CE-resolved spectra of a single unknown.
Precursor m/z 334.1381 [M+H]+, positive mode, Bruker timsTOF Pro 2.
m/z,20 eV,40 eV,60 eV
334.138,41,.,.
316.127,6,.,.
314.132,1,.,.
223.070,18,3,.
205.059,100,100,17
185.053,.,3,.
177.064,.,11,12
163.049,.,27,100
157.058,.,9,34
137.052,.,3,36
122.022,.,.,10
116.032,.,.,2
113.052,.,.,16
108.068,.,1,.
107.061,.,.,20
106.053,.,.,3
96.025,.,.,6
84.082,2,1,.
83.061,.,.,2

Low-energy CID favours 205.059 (C8H8F3N2O+), whereas high-energy CID favours 163.049 (C6H6F3N2+).
Q: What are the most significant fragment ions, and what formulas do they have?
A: 205.059 C8H8F3N2O+, 177.064 C7H8F3N2+, 163.049 C6H6F3N2+
Q: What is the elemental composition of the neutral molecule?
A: C14H18F3N3O3
Q: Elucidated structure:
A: OC(=O)C(C)N(C(=O)CC(c1nccn1C)C(F)(F)F)C1CC1
Q: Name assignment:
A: 2-[N-cyclopropyl-4,4,4-trifluoro-3-(1-methyl-1H-imidazol-2-yl)butanamido]propanoic acid
